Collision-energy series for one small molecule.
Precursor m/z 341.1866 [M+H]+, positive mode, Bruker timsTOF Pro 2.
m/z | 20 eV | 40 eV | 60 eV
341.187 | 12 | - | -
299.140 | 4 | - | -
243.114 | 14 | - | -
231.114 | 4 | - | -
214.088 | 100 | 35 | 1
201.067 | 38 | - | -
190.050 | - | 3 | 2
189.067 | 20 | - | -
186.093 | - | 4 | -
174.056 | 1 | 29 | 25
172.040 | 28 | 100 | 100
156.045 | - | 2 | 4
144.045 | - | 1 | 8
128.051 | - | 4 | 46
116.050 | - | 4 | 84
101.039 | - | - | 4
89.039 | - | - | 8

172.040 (C10H6NO2+) becomes the base peak at high energy, while 214.088 (C13H12NO2+) holds that role at low energy.
Fragments: 243.114 C14H15N2O2+; 214.088 C13H12NO2+; 201.067 C11H9N2O2+; 174.056 C10H8NO2+; 172.040 C10H6NO2+; 128.051 C9H6N+; 116.050 C8H6N+
Formula: C20H24N2O3
Smiles: C1CC2(CCO1)CCN2C(=O)c1cc2ccccc2nc1OCCC
